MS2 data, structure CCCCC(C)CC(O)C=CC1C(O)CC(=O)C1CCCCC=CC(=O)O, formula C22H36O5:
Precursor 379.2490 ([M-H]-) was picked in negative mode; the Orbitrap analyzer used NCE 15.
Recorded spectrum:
189.128 12 C13H17O-
233.118 36 C14H17O3-
299.237 49 C21H31O-
317.247 3 C21H33O2-
343.226 100 C22H31O3-
361.237 12 C22H33O4-
379.248 7 C22H35O5-
